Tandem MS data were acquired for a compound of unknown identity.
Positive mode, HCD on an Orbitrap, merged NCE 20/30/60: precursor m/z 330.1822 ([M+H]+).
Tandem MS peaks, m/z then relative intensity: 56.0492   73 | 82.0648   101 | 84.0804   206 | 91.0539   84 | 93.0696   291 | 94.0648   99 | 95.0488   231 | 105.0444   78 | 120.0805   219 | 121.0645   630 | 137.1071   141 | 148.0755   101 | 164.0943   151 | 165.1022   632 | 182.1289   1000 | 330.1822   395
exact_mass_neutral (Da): 329.1739. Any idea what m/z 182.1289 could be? C9H16N3O+. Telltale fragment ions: 84.0804 = tetrahydropyridinium (piperidine type). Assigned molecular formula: C18H23N3O3. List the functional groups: amide, aniline nitrogen, benzene ring, piperidine. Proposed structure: Cc1c(C2CCN(C(=O)C(C)Oc3ccccc3)CC2)noc1N. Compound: 1-[4-(5-AMINO-4-METHYL-1,2-OXAZOL-3-YL)PIPERIDIN-1-YL]-2-PHENOXYPROPAN-1-ONE.
